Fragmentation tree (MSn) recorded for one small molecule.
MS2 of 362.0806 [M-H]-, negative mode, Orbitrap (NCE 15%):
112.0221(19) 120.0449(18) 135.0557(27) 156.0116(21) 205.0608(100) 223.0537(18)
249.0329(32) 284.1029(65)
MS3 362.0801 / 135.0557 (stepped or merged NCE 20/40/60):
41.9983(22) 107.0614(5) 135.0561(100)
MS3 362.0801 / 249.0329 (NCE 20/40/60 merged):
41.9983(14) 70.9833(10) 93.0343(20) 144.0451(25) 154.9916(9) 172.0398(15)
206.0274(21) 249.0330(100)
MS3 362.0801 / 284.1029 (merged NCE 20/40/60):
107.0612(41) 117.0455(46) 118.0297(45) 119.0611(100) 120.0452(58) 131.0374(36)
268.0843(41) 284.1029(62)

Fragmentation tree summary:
C16H16N3O5S-, minus C9H9NO4S gives C7H7N2O-
C16H16N3O5S-, minus C5H7NO2 gives C11H9N2O3S-
C16H16N3O5S-, minus CH2O2S gives C15H14N3O3-
Formula: C16H17N3O5S
Class: Beta lactams
Name: cefadroxil
Smiles: C1(C(=O)O)=C(C)CSC2C(NC(=O)C(N)c3ccc(O)cc3)C(=O)N12
